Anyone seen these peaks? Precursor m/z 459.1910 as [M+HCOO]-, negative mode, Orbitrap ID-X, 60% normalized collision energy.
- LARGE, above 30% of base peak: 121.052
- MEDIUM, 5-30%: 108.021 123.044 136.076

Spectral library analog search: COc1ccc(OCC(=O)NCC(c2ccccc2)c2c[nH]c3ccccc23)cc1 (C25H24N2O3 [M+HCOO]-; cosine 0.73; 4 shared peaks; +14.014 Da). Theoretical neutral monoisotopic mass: 414.1943. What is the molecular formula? C26H26N2O3. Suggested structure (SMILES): COc1ccc(OCC(=O)N(C)C(c2ccc(C)cc2)c2c[nH]c3ccccc23)cc1.
